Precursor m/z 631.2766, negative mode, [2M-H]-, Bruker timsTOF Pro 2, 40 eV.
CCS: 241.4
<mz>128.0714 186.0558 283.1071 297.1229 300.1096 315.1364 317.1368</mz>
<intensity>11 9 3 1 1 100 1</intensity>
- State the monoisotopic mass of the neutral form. 316.1423
- Molecular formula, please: C17H20N2O4
- Best-matching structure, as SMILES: C(=O)(Cc1c[nH]c2ccc(OC)cc12)NC1CC(CC(=O)O)C1
